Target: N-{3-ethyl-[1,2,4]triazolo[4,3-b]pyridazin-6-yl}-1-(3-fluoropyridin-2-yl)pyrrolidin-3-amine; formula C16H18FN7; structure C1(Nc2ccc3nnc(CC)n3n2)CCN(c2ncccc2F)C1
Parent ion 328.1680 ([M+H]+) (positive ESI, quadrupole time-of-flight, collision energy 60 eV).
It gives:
68.0495 (39), 79.0549 (53), 92.0232 (48), 94.0650 (62), 96.0242 (100), 104.0508 (43), 113.0498 (39), 119.0630 (43), 125.0517 (61), 132.0579 (53), 132.0686 (12), 137.0483 (57), 148.0598 (52), 150.0578 (60), 163.0671 (50), 201.0710 (32)
CCS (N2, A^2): 179.1
